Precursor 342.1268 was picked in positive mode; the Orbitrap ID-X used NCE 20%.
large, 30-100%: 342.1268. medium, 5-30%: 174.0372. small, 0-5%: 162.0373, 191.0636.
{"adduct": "[M+H]+", "formula": "C18H19N3O2S", "smiles": "Cc1noc(C)c1CCC(=O)NCc1cccnc1-c1cccs1"}
